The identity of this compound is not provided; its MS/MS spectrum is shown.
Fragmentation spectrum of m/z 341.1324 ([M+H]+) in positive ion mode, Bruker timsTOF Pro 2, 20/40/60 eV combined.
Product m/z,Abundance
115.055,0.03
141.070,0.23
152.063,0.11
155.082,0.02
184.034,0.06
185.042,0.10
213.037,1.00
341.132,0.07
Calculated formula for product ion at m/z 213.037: C13H9OS+. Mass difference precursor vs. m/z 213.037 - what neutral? C6H12N2O. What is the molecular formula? C19H20N2O2S. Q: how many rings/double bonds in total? 11. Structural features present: amide, benzene ring, thiophene. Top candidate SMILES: CCNC(=O)C1CN(C(=O)c2cc3c(s2)-c2ccccc2CC3)C1.
